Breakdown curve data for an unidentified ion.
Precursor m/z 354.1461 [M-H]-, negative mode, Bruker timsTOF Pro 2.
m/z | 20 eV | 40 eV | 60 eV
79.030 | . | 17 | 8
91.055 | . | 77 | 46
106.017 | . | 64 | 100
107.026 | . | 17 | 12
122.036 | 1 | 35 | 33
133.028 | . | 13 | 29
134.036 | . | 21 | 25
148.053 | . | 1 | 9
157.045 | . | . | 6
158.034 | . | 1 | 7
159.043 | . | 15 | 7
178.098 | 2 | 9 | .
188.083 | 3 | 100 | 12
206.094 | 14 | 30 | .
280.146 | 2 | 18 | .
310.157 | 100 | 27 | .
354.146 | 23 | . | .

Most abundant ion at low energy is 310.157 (C18H20N3O2-); at high energy it is 106.017 (C5H2N2O-).
Top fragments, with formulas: 310.157 C18H20N3O2-; 280.146 C17H18N3O-; 206.094 C10H12N3O2-; 188.083 C10H10N3O-; 134.036 C6H4N3O-; 122.036 C5H4N3O-; 107.026 C5H3N2O-; 106.017 C5H2N2O-. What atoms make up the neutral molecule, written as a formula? C19H21N3O4. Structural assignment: O=C(O)c1cnc(C(=O)N2CCC(OCCc3ccccc3)CC2)cn1.
